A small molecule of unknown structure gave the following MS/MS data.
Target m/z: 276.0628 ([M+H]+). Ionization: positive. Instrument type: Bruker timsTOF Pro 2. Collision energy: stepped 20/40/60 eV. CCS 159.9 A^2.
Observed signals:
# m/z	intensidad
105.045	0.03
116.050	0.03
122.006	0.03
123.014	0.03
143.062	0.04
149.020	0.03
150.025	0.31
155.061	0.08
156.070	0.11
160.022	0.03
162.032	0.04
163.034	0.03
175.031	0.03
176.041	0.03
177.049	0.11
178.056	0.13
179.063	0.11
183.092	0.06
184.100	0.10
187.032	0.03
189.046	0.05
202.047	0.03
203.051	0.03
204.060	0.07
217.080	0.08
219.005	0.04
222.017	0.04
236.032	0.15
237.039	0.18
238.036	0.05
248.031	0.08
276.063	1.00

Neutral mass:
275.0551
Q: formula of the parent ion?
C13H14N3S2+
Peak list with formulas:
248.031 C11H10N3S2+; 237.039 C10H11N3S2+; 236.032 C10H10N3S2+; 222.017 C9H8N3S2+; 204.060 C10H10N3S+
Any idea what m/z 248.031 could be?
C11H10N3S2+
What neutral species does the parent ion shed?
C2H4 (ethylene) to 248.031
Elemental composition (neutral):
C13H13N3S2
Double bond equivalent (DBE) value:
9
Functional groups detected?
aniline nitrogen, thioether, thiophene, pyrimidine, alkyne
Enter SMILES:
C#CCSc1nc(N)c2c3c(sc2n1)CCCC3
